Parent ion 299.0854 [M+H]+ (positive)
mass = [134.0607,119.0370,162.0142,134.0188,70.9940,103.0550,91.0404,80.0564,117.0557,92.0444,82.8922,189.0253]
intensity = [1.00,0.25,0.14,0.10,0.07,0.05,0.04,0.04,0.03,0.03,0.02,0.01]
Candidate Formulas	C16H14N2O2S (+1.8 ppm), C10H17Cl2FN4O (+6.0 ppm), C18H12F2O2 (-8.1 ppm); 53 CHNOPSFCl formulas within 10 ppm
Formula	C16H14N2O2S
Precursor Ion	C16H15N2O2S+
Smiles	COc1ccc(-c2nc(COc3ccccn3)cs2)cc1
Instrument	Bruker timsTOF Pro 2
Collision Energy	60 eV
Ccs	237.5
